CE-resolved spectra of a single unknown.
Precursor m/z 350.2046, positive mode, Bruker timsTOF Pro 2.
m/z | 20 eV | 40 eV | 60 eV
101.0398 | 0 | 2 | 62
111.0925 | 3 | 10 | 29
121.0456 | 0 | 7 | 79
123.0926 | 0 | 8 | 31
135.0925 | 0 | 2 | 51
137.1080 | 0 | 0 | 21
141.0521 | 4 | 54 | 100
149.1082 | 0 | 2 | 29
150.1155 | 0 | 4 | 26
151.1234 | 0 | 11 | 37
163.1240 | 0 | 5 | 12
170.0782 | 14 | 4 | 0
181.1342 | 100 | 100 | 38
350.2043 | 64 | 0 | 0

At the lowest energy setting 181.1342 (C10H17N2O+) is the base peak; at the highest, 141.0521 (C8H7F2+) is.
{"adduct": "[M+H]+", "fragments": "181.1342 C10H17N2O+; 170.0782 C9H10F2N+; 151.1234 C9H15N2+; 150.1155 C9H14N2+; 141.0521 C8H7F2+; 111.0925 C6H11N2+", "formula": "C19H25F2N3O", "smiles": "Cc1nn(C)c(C)c1C1OCCC1CNC(C)c1cc(F)ccc1F"}
